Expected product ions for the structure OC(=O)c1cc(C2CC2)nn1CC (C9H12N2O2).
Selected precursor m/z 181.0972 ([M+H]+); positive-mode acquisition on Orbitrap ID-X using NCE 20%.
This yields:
109.076 3 C6H9N2+
135.055 14 C7H7N2O+
137.107 5 C8H13N2+
153.066 74 C7H9N2O2+
181.097 100 C9H13N2O2+
